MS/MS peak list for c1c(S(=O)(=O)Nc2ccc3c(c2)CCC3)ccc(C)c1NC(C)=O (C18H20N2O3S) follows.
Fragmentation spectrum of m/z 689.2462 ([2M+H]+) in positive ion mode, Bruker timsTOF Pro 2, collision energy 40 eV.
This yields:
{"mz": [133.0887,132.0804,148.0755,281.1659], "intensity": [100,25,8,6]}
Ion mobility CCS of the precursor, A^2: 251.6
